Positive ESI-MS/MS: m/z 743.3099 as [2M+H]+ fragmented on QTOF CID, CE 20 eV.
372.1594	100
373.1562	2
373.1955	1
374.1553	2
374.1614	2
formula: C16H25N3O5S
